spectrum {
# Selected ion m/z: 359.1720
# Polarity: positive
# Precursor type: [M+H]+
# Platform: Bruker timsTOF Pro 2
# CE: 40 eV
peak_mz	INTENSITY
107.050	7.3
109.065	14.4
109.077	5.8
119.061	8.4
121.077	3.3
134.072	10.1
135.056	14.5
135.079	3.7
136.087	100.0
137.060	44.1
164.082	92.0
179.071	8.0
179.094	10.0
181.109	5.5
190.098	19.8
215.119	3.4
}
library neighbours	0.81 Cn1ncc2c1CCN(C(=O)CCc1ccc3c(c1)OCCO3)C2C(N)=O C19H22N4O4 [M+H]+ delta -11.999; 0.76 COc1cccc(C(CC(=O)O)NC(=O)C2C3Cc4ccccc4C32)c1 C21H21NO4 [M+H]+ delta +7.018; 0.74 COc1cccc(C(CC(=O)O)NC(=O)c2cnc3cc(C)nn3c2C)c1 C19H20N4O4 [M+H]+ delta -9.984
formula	C18H22N4O4
smiles	COc1ccc(OCCC(=O)N2CCc3c(cnn3C)C2C(N)=O)cc1
